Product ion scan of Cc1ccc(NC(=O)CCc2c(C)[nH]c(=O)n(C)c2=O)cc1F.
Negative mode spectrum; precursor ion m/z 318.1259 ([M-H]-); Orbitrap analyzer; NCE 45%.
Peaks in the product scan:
strong (>30%): 124.0561 139.0506
medium (5-30%): 193.0610 151.0506 41.9980 41.0028
weak (<5%): 318.1250 110.0605
